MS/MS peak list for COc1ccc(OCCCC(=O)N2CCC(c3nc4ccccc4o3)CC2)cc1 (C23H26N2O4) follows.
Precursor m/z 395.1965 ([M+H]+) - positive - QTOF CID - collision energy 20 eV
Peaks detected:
193.0863	66
203.1182	141
271.1444	999
395.1970	487
